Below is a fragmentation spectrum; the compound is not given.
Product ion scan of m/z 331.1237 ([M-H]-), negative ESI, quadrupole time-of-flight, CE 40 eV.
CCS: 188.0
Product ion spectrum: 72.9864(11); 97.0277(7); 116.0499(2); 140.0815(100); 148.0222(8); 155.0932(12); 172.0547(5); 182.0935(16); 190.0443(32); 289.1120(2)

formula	C16H20N4O2S
smiles	CC(=O)NC(C(=O)Nc1nnc(Cc2ccccc2)s1)C(C)C
